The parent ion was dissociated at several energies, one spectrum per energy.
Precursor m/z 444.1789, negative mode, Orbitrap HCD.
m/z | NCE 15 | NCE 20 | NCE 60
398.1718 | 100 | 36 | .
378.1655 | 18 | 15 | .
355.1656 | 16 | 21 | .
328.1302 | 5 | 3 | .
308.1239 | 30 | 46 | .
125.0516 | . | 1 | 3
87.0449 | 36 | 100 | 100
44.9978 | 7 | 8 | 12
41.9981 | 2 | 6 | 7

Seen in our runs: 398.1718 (C18H25FN3O6-) tops the low-energy scan, 87.0449 (C4H7O2-) tops the high-energy scan.
How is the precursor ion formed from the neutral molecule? [M+HCOO]-. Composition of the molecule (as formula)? C18H26FN3O6. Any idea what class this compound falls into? Pyrimidine 2-deoxyribonucleosides. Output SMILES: CC(C)C(=O)OCC1OC(n2ccc(N)nc2=O)C(C)(F)C1OC(=O)C(C)C. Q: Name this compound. Mericitabine.
